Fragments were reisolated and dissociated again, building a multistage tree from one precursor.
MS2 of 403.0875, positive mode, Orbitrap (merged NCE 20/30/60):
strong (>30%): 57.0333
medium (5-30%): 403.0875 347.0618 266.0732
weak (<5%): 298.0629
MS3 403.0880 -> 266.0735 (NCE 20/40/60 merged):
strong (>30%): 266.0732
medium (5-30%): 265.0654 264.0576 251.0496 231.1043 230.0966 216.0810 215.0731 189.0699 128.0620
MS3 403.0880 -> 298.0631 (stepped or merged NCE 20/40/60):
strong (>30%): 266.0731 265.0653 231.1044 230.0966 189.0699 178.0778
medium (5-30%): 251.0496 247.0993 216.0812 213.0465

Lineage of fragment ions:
C20H20ClN2O3S+ -(C3H7NO3S)-> C17H13ClN+
Which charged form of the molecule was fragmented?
[M+H]+
Molecular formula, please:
C20H19ClN2O3S
Inferred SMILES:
CCC(=O)c1cc(-c2ccc(Cl)cc2)n(-c2ccc(S(N)(=O)=O)cc2)c1C
